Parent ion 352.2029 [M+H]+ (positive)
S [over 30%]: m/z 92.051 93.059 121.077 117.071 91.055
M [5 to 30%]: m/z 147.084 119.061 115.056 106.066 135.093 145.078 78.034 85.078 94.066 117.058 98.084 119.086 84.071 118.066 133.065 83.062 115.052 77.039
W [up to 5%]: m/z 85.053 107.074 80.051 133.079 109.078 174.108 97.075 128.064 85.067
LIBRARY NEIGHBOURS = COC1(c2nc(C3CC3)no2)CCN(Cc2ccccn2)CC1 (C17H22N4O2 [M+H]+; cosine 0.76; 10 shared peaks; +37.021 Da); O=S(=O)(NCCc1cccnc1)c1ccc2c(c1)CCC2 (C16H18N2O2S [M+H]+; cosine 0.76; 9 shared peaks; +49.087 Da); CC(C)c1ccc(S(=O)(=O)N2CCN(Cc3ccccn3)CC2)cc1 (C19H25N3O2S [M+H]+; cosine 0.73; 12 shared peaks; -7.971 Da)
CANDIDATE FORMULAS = C18H26FN3O3 (-0.6 ppm), C11H26FN9OS (-2.5 ppm), C21H25N3O2 (+2.7 ppm), C16H23F2N7 (-7.6 ppm), C11H29N9S2 (-8.9 ppm); 31 CHNOPSFCl formulas within 10 ppm
FORMULA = C21H25N3O2
SMILES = O=C(COc1ccc2c(c1)CCC2)N1CCN(Cc2ccccn2)CC1
INSTRUMENT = Bruker timsTOF Pro 2
COLLISION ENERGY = 60 eV
CCS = 187.3
